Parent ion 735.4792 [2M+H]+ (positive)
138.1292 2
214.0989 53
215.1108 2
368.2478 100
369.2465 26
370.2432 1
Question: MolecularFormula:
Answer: C21H29N5O
Question: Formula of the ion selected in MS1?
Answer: C42H59N10O2+
Question: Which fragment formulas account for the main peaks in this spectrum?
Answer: 368.2478 C21H30N5O+, 214.0989 C12H12N3O+
Question: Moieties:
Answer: amide; tertiary amine; aniline nitrogen; benzene ring; piperidine; pyrazole
Question: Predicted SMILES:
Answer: Cn1cc(CNc2ccc(C(=O)NCC3CCN(C4CC4)CC3)cc2)cn1
Question: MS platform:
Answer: Bruker timsTOF Pro 2
Question: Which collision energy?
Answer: 40 eV
Question: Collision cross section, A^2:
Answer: 264.6
